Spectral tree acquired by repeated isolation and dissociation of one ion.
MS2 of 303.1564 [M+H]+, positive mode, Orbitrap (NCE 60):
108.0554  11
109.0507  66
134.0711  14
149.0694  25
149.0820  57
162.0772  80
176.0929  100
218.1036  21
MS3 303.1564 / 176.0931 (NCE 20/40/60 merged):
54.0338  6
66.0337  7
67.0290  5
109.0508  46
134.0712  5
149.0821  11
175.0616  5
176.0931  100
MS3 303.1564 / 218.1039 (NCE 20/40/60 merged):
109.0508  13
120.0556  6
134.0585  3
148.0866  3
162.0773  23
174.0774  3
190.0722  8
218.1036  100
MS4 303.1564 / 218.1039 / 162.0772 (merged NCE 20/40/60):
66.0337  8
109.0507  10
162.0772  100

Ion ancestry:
C14H19N6O2+, minus C6H9NO2 gives C8H10N5+
C14H19N6O2+, minus C4H7NO gives C10H12N5O+, minus C3H4O gives C7H8N5+
- Neutral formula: C14H18N6O2
- Annotated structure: Cc1cc(N2CCOC(C(=O)NC3CC3)C2)n2ncnc2n1
